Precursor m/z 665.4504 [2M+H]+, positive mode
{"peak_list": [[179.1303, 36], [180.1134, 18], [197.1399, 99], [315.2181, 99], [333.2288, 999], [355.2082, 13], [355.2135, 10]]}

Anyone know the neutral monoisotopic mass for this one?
332.2212
MolecularFormula:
C18H28N4O2
Compound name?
N-{[(1R,2R,4S)-2-hydroxy-4-(4-methyl-4H-1,2,4-triazol-3-yl)cyclopentyl]methyl}spiro[2.5]octane-6-carboxamide
Canonical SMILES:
Cn1cnnc1C1CC(O)C(CNC(=O)C2CCC3(CC2)CC3)C1
Instrument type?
Bruker timsTOF Pro 2
Collision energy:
40 eV
CCS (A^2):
263.3
